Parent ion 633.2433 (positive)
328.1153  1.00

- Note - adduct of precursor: [2M+Na]+
- Predicted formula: C16H19NO5
- What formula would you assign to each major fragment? 328.1153 C16H19NNaO5+
- Ring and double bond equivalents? 8
- Instrument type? Bruker timsTOF Pro 2
- Energy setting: 40 eV
- CCS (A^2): 253.9
